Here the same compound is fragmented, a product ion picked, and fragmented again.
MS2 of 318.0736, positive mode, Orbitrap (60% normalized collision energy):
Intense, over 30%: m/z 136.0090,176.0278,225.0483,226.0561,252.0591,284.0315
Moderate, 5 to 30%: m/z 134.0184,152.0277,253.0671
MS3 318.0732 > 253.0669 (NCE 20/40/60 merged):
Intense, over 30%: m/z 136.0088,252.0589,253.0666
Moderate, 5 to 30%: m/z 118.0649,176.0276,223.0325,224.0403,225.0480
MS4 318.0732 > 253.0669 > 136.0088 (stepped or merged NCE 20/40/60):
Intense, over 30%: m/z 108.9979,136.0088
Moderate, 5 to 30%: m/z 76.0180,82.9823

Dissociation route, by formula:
C15H16N3OS2+ -(CH5OS)-> C14H11N3S+ -(C8H7N)-> C6H4N2S+
1. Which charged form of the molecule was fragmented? [M+H]+
2. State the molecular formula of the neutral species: C15H15N3OS2
3. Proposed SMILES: CSc1ccc(C(O)CNc2ncnc3ccsc23)cc1
